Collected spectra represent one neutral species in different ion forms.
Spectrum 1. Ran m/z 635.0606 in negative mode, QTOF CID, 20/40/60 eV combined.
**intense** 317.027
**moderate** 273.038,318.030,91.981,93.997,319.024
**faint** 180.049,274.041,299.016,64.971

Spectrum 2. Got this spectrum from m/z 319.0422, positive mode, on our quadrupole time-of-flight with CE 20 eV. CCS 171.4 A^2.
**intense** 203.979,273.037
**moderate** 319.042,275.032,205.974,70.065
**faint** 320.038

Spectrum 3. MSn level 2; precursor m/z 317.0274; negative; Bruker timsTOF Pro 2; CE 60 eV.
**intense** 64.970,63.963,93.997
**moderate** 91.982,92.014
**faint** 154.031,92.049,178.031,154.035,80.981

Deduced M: 318.0339 from 635.0606 as [2M-H]-; 318.0349 from 319.0422 as [M+H]+; 318.0347 from 317.0274 as [M-H]-.
formula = C11H14N2O5S2
fragments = from the [M+H]+ precursor, 273.037 C10H13N2O3S2+; 205.974 C9H4NOS2+; 203.979 C6H6NO3S2+; 70.065 C4H8N+
smiles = S(=O)(=O)(NC)c1csc(C(=O)N2CCCC2C(=O)O)c1
